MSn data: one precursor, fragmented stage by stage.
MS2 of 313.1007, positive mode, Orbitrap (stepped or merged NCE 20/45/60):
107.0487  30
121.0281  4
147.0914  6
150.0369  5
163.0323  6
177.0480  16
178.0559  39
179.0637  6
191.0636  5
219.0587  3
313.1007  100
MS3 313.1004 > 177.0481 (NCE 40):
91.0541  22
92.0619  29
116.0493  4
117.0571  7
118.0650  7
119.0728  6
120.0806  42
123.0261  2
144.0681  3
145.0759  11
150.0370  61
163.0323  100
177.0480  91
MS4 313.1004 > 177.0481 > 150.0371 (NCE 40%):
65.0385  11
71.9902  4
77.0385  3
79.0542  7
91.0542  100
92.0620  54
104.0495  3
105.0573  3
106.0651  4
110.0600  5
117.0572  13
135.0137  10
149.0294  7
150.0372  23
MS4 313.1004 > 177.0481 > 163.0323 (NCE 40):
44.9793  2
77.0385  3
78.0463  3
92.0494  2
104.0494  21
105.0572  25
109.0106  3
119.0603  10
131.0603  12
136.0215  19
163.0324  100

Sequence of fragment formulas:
C17H17N2O2S+ -(C8H8O2)-> C9H9N2S+ -(CHN)-> C8H8NS+
C17H17N2O2S+ -(C8H8O2)-> C9H9N2S+ -(CH2)-> C8H7N2S+
Q: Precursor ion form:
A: [M+H]+
Q: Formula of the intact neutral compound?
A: C17H16N2O2S
Q: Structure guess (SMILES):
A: Cc1cc2nc(SCC(=O)c3ccc(O)cc3)[nH]c2cc1C
